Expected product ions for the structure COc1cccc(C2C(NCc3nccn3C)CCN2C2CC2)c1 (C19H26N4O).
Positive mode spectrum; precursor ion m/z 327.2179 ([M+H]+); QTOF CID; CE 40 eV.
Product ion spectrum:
large (>30%): 95.0610 [C5H7N2+], 216.1389 [C14H18NO+] | medium (5-30%): 83.0606 [C4H7N2+], 121.0653 [C8H9O+], 144.0570, 174.0922 [C11H12NO+], 176.1075 [C11H14NO+], 188.1060 [C12H14NO+], 203.1183 [C12H15N2O+], 215.1201 [C13H15N2O+] | small (<5%): 159.0805 [C11H11O+], 160.0760 [C10H10NO+], 162.0933 [C10H12NO+], 201.1139 [C11H13N4+], 231.1485 [C14H19N2O+]
Collision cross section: 177.1
